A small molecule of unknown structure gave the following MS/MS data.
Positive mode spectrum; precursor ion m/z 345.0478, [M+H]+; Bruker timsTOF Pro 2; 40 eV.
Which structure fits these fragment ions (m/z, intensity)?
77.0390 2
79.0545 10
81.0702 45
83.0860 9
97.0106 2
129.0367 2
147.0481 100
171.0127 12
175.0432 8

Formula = C14H14ClFN2O3S
Smiles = O=S1(=O)CCCC(Cc2nc(-c3ccc(Cl)cc3F)no2)C1
